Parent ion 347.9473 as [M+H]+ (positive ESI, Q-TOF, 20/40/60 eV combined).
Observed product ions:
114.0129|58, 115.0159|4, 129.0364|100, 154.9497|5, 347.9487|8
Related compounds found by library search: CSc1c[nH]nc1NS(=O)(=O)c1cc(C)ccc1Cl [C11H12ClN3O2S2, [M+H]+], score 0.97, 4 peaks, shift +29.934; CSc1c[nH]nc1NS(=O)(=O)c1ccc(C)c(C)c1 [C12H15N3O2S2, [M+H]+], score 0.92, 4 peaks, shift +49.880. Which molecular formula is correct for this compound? C10H10BrN3O2S2. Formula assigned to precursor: C10H11BrN3O2S2+. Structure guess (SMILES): CSc1c[nH]nc1NS(=O)(=O)c1ccc(Br)cc1.
